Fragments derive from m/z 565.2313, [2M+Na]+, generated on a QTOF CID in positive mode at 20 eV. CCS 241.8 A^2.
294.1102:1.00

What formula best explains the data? C16H17NO3. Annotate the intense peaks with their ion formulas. 294.1102 C16H17NNaO3+.
